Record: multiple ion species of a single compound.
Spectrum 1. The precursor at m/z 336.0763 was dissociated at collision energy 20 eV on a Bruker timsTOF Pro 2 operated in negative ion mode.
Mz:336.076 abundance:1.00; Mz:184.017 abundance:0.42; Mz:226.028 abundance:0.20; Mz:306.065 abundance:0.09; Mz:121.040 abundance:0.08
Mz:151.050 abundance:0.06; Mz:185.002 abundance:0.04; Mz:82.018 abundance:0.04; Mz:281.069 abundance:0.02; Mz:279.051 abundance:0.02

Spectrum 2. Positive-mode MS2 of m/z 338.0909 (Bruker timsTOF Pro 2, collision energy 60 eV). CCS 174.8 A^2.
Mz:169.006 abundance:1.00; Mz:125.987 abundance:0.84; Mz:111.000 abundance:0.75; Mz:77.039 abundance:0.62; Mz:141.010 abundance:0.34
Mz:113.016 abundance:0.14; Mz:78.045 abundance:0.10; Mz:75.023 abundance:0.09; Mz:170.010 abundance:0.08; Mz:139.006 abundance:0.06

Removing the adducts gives 337.0836 from 336.0763 as [M-H]-; 337.0836 from 338.0909 as [M+H]+.
- Elemental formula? C15H16ClN3O4
- Peak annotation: from the [M-H]- precursor, 306.065 C14H13ClN3O3-, 226.028 C10H9ClNO3-, 184.017 C8H7ClNO2-, 151.050 C7H7N2O2-, 121.040 C6H5N2O-
- Deduced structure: COc1ccc(C(=O)NC2COCC2Oc2cn[nH]c2)cc1Cl
